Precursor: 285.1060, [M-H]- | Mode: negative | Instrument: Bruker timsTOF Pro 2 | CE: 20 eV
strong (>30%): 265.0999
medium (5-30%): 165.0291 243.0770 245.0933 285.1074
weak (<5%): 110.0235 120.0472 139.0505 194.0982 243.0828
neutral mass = 286.1129
precursor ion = C13H15F2N2O3-
fragments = 265.0999 C13H14FN2O3-, 245.0933 C13H13N2O3-, 165.0291 C7H5N2O3-
neutral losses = FH (hydrogen fluoride) to 265.0999
formula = C13H16F2N2O3
rdbe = 6
groups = amide, furan
smiles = NC(=O)c1ccc(CNC(=O)C2CCCC(F)(F)C2)o1
name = 5-{[(3,3-difluorocyclohexyl)formamido]methyl}furan-2-carboxamide
